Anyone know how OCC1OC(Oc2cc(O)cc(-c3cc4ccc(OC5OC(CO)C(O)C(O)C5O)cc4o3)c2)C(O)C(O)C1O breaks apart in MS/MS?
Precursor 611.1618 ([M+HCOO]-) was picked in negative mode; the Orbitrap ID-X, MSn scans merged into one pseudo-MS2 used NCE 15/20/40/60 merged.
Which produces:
MZ  RA  label
403.1013  26  C20H19O9-
241.0498  100  C14H9O4-
240.0420  10  C14H8O4-
199.0395  10  C12H7O3-
197.0603  5  C13H9O2-
196.0525  4  C13H8O2-
157.0295  9  C10H5O2-
41.0031  5  C2HO-
